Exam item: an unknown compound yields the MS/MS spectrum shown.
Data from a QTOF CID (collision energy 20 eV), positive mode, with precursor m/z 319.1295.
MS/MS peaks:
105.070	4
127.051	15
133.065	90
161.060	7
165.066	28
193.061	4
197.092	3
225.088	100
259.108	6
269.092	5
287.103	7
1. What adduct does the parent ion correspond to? [M+H]+
2. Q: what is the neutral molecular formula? C16H18N2O5
3. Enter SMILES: O(C)C(=O)C(C)(COc1ccccc1)NC(=O)c1cc(C)no1
